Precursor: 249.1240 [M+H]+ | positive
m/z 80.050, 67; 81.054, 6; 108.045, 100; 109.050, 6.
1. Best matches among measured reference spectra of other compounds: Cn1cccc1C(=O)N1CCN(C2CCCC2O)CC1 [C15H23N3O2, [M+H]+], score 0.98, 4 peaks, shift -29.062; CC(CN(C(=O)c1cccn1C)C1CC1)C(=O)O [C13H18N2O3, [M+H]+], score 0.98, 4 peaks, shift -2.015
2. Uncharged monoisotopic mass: 248.1161
3. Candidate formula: C13H16N2O3
4. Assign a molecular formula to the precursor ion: C13H17N2O3+
5. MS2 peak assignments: 108.045 C6H6NO+; 80.050 C5H6N+
6. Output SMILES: Cc1cc(O)nc(C(=O)N2CC(O)(C3CC3)C2)c1
7. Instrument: Bruker timsTOF Pro 2
8. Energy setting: 60 eV
9. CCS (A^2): 158.1
